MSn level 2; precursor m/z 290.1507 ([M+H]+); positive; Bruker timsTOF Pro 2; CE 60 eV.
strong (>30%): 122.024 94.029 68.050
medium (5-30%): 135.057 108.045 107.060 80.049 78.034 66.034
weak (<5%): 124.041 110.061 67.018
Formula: C15H19N3O3
Smiles: CCOc1ncccc1C(=O)N(C)Cc1c(C)noc1C
Name: N-[(3,5-dimethyl-1,2-oxazol-4-yl)methyl]-2-ethoxy-N-methylpyridine-3-carboxamide
